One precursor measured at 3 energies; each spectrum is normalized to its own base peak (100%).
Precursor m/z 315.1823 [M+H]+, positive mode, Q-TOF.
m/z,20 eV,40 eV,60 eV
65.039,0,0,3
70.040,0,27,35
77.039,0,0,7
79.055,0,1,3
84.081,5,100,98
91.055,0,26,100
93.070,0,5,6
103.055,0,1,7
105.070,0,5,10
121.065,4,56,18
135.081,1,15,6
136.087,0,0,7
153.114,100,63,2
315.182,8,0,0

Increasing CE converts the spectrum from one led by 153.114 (C7H13N4+) to one led by 91.055 (C7H7+).
FRAGMENTS	153.114 C7H13N4+; 135.081 C9H11O+; 121.065 C8H9O+; 105.070 C8H9+; 91.055 C7H7+; 84.081 C5H10N+; 70.040 C2H4N3+
FORMULA	C17H22N4O2
SMILES	C1CCN(C(=O)CCc2ccccc2OC)C(c2nc[nH]n2)C1
NAME	3-(2-methoxyphenyl)-1-[2-(1H-1,2,4-triazol-3-yl)piperidin-1-yl]propan-1-one
